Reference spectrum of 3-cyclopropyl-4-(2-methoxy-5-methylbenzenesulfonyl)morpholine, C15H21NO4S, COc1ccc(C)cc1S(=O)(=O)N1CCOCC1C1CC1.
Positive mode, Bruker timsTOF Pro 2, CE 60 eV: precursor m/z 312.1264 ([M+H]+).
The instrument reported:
large [above 30% of base peak] at m/z 91.0548 [C7H7+].
medium [5-30%] at m/z 65.0392 [C5H5+],77.0393 [C6H5+],105.0342 [C7H5O+].
small [below 5%] at m/z 93.0703 [C7H9+],94.0417 [C6H6O+],106.0418 [C7H6O+],109.0654 [C7H9O+].
CCS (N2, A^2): 164.8
